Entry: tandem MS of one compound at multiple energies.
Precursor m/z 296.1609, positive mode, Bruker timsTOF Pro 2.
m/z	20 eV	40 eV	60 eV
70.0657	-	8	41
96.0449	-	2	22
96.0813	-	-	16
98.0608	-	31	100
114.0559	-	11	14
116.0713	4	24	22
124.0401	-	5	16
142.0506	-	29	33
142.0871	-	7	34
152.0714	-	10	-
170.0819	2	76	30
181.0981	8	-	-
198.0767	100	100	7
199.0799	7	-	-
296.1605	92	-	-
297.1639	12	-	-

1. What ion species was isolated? [M+H]+
2. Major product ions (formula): 170.0819 C8H12NO3+; 152.0714 C8H10NO2+; 142.0871 C7H12NO2+; 142.0506 C6H8NO3+; 124.0401 C6H6NO2+; 116.0713 C5H10NO2+; 114.0559 C5H8NO2+; 98.0608 C5H8NO+
3. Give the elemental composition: C14H21N3O4
4. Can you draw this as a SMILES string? CC(C)(C)c1noc(CCC(=O)N2CCC(C(=O)O)C2)n1
